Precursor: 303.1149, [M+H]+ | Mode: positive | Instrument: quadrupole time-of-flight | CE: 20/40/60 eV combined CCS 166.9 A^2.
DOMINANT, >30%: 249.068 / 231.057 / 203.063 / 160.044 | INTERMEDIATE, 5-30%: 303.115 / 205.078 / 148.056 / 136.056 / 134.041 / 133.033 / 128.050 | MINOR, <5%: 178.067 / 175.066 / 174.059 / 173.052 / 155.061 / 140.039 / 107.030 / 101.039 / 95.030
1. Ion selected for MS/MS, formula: C16H16FN2O3+
2. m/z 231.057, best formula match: C12H8FN2O2+
3. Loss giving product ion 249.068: C4H6
4. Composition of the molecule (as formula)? C16H15FN2O3
5. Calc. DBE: 10
6. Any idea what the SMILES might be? Cc1cc(=O)c(C(=O)OCC2CC2)nn1-c1ccccc1F
7. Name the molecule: cyclopropylmethyl 1-(2-fluorophenyl)-6-methyl-4-oxo-1,4-dihydropyridazine-3-carboxylate
